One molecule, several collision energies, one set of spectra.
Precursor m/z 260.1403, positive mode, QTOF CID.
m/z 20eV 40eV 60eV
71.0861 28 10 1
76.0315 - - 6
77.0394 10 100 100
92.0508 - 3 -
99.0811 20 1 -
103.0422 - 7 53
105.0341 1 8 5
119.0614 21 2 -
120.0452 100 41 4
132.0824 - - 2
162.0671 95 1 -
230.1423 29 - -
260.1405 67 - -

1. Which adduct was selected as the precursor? [M+H]+
2. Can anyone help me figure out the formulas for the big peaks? 162.0671 C8H8N3O+, 119.0614 C7H7N2+, 99.0811 C6H11O+, 77.0394 C6H5+, 71.0861 C5H11+
3. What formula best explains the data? C14H17N3O2
4. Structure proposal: C(=O)(Nc1nonc1-c1ccccc1)C(CC)CC
